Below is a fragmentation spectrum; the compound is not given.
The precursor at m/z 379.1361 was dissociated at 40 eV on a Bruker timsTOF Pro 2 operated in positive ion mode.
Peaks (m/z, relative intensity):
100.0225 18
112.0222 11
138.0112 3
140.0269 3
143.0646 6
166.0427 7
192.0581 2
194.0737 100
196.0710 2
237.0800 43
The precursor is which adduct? [M+H]+. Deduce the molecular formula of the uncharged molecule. C18H23ClN4OS. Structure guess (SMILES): Cc1csc(CN(C)C(=O)NC2CCCN(c3ccccc3Cl)C2)n1. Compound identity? 1-[1-(2-chlorophenyl)piperidin-3-yl]-3-methyl-3-[(4-methyl-1,3-thiazol-2-yl)methyl]urea.
